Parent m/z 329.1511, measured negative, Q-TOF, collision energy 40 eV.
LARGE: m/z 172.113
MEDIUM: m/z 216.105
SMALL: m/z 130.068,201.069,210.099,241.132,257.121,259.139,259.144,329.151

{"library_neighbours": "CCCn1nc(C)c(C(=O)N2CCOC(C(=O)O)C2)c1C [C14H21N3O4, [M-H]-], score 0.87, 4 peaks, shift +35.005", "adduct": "[M-H]-", "formula": "C18H22N2O4", "fragments": "172.113 C12H14N-, 130.068 C9H8N-", "smiles": "CC(C)Cn1cc(C(=O)N2CCOC(C(=O)O)C2)c2ccccc21"}
